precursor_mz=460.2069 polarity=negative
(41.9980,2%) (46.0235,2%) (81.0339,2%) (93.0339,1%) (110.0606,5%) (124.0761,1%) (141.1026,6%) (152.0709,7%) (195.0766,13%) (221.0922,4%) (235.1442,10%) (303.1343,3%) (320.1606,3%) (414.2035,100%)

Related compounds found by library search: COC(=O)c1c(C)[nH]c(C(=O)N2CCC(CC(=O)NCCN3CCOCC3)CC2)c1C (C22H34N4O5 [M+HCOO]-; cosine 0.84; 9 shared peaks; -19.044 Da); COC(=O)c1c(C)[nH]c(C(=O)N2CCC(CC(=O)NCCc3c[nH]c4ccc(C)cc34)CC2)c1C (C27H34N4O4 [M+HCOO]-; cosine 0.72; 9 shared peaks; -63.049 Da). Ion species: [M+HCOO]-. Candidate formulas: C24H31FNO2P (+2.5 ppm), C13H25F4N9O2 (+4.7 ppm), C22H29N3O5 (-4.9 ppm); 44 CHNOPSFCl formulas within 5 ppm. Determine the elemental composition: C22H29N3O5. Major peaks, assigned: 235.1442 C13H19N2O2-, 195.0766 C9H11N2O3-, 152.0709 C8H10NO2-, 141.1026 C7H13N2O-, 110.0606 C6H8NO-. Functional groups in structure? ester; amide; methoxy; piperidine; furan. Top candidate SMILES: c1(C(=O)N2CCC(CC(=O)NCc3ccc(C)o3)CC2)[nH]c(C)c(C(=O)OC)c1C. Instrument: Orbitrap ID-X, MSn scans merged into one pseudo-MS2. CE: merged NCE 15/20/40/60.
